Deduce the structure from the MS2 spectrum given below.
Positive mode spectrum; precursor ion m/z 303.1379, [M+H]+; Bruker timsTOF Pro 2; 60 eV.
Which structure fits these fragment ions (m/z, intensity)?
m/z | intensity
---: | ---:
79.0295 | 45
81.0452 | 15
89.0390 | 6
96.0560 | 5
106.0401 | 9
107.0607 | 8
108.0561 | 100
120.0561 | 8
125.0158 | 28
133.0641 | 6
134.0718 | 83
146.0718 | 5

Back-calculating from [M+H]+, 303.1379 - 1.0073 yields a neutral mass of 302.1306 Da.
Mass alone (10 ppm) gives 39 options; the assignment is C16H19ClN4, error +2.6 ppm, RDBE 9.
Reading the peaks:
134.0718 C7H8N3+, loss of C9H12ClN
133.0641 C7H7N3+, loss of C9H13ClN
125.0158 C7H6Cl+, loss of C9H14N4; chlorobenzyl
120.0561 C6H6N3+, loss of C10H14ClN
108.0561 C5H6N3+, loss of C11H14ClN
107.0607 C6H7N2+, loss of C10H13ClN2
106.0401 C5H4N3+, loss of C11H16ClN
81.0452 C4H5N2+, loss of C12H15ClN2
79.0295 C4H3N2+, loss of C12H17ClN2
Annotation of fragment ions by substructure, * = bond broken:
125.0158 *Cc1ccccc1Cl
81.0452 *c1ncccn1
79.0295 *c1ncccn1
In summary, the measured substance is C(NC1CCN(c2ncccn2)CC1)c1ccccc1Cl, of composition C16H19ClN4.
